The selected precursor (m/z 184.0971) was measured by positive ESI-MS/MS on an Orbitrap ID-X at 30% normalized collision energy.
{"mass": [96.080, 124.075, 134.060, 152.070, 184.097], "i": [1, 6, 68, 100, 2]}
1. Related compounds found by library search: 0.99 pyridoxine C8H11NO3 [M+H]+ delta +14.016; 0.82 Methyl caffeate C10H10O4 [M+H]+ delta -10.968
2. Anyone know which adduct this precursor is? [M+H]+
3. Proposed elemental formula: C9H13NO3
4. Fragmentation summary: 152.070 C8H10NO2+, 134.060 C8H8NO+, 124.075 C7H10NO+
5. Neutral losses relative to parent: CH4O (methanol) to 152.070
6. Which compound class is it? Organoheterocyclic compounds / Pyridines and derivatives
7. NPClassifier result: Alkaloids / Nicotinic acid alkaloids / Pyridine alkaloids
8. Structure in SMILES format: COCc1c(CO)cnc(C)c1O
9. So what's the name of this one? Ginkgotoxin
10. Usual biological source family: Ginkgoaceae
